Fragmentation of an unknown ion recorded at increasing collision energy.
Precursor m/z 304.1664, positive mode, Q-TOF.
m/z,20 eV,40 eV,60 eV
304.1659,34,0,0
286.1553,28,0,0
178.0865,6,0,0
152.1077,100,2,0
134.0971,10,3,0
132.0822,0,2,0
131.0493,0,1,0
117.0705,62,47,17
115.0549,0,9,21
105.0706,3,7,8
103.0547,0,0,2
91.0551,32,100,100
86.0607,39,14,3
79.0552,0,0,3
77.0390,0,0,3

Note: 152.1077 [C9H14NO+] is the top peak at low CE, replaced by 91.0551 [C7H7+] once the energy is high.
Anyone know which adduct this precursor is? [M+H]+
What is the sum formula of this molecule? C16H21N3O3
Please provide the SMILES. CCc1onc(C)c1NC(=O)NC(CO)Cc1ccccc1
What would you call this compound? 3-(5-ethyl-3-methyl-1,2-oxazol-4-yl)-1-[(2S)-1-hydroxy-3-phenylpropan-2-yl]urea
